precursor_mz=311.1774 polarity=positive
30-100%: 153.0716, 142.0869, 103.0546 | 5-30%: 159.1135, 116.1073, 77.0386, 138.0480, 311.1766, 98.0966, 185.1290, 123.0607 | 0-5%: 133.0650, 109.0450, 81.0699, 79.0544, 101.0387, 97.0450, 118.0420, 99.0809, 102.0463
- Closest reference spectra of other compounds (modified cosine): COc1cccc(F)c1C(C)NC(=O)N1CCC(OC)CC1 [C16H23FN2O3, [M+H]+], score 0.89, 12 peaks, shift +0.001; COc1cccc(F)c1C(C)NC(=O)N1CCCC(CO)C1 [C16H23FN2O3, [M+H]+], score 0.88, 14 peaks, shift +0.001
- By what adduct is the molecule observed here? [M+H]+
- Monoisotopic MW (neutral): 310.1693
- Possible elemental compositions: C16H23FN2O3 (+2.7 ppm), C11H24ClFN6O (+5.5 ppm), C16H26ClF3 (+8.4 ppm), C11H21F3N6O (-8.9 ppm); 26 CHNOPSFCl formulas within 10 ppm
- Deduce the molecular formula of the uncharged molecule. C16H23FN2O3
- Main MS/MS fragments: 159.1135 C7H15N2O2+; 153.0716 C9H10FO+; 142.0869 C7H12NO2+; 138.0480 C8H7FO+; 116.1073 C6H14NO+; 103.0546 C8H7+; 98.0966 C6H12N+; 77.0386 C6H5+
- Neutral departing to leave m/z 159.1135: C9H9FO
- Signature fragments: 109.0450 = fluorobenzyl; 77.0386 = phenyl
- Groups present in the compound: alcohol; methoxy; urea; benzene ring; piperidine; aryl fluoride
- Name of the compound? N-[1-(2-fluoro-6-methoxyphenyl)ethyl]-4-(hydroxymethyl)piperidine-1-carboxamide
- Structure, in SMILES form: COc1cccc(F)c1C(C)NC(=O)N1CCC(CO)CC1
- Instrument: Bruker timsTOF Pro 2
- CE: 20/40/60 eV combined
- CCS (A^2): 173.0
